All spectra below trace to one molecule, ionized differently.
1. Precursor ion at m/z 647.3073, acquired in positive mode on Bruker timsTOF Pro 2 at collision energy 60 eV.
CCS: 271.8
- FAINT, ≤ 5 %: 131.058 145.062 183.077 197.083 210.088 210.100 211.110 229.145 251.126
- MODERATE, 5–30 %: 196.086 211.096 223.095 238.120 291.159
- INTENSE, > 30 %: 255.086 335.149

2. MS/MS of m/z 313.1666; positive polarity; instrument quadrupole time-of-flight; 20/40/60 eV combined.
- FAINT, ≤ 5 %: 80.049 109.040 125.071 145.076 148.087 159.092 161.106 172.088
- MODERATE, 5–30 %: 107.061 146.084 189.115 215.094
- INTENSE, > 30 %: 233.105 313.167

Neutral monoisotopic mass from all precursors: 312.1590 from 647.3073 as [2M+Na]+, 312.1593 from 313.1666 as [M+H]+.
Formula: C17H20N4O2
Fragments: from the [M+H]+ precursor, 233.105 C11H13N4O2+, 215.094 C11H11N4O+, 189.115 C10H13N4+, 146.084 C9H10N2+, 107.061 C6H7N2+
Smiles: Cc1cc(C)nc(-n2cc(C(=O)OC3(C4CC4)CC3)c(C)n2)n1
